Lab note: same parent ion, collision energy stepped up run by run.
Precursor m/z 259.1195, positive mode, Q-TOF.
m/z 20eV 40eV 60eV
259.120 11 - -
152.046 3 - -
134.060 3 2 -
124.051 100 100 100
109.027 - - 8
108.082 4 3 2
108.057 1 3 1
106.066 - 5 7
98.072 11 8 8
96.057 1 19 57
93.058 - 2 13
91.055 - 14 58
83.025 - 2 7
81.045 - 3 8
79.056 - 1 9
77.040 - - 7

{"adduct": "[M+H]+", "formula": "C13H14N4O2", "smiles": "Cc1cccc(NC(=O)C(=O)Nc2ccn(C)n2)c1", "name": "N-(1-methyl-1H-pyrazol-3-yl)-N'-(3-methylphenyl)ethanediamide"}
